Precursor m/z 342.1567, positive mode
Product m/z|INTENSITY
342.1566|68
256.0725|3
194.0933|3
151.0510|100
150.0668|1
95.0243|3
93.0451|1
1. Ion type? [M+H]+
2. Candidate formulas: C17H19N5O3 (+1.9 ppm), C12H20ClN9O (+4.4 ppm), C9H24ClN9OS (-5.5 ppm); 44 CHNOPSFCl formulas within 10 ppm
3. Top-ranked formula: C17H19N5O3
4. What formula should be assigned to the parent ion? C17H20N5O3+
5. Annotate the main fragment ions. 151.0510 C7H7N2O2+; 95.0243 C4H3N2O+
6. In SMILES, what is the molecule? O=C(c1ccccn1)N1CCN(C(=O)c2cc3n(n2)CCCO3)CC1
7. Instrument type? Bruker timsTOF Pro 2
8. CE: stepped 20/40/60 eV
9. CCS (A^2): 173.0
